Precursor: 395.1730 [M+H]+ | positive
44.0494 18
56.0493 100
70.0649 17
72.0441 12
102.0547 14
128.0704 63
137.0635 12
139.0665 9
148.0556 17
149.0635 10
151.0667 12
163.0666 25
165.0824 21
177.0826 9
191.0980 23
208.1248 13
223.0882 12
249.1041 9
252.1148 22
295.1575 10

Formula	C18H23FN4O5
Precursor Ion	C18H24FN4O5+
Fragments	252.1148 C12H15FN3O2+; 191.0980 C11H12FN2+; 165.0824 C9H10FN2+; 163.0666 C9H8FN2+; 148.0556 C9H7FN+; 128.0704 C6H10NO2+; 56.0493 C3H6N+; 44.0494 C2H6N+
Class	Organoheterocyclic compounds > Diazinanes > Piperazines
Name	Eperezolid
Smiles	CC(=O)NCC1CN(c2ccc(N3CCN(C(=O)CO)CC3)c(F)c2)C(=O)O1
Instrument	Orbitrap ID-X
Collision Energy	NCE 60%
